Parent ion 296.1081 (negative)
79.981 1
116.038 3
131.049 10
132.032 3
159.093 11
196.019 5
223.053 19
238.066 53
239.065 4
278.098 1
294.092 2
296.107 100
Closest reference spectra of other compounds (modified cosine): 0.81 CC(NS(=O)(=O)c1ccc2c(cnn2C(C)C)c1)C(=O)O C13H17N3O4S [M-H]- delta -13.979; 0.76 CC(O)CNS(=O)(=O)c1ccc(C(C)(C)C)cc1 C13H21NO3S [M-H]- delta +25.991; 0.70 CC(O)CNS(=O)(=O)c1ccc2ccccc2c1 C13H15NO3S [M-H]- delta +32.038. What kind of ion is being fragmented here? [M-H]-. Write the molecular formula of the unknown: C13H19N3O3S. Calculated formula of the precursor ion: C13H18N3O3S-. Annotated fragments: 238.066 C10H12N3O2S-; 223.053 C10H11N2O2S-; 196.019 C7H6N3O2S-; 159.093 C10H11N2-; 116.038 C7H4N2-. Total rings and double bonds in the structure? 6. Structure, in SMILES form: C(C)(C)n1ncc2cc(S(=O)(=O)NCC(C)O)ccc21. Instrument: Bruker timsTOF Pro 2. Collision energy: 20/40/60 eV combined. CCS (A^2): 180.5.
